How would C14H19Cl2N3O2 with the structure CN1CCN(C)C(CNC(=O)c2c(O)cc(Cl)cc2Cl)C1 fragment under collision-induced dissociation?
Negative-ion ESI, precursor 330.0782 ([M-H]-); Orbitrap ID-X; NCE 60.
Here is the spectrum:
Dominant, over 30%: 89.0032 [C6HO-], 124.9800 [C6H2ClO-], 160.9568 [C6H3Cl2O-]
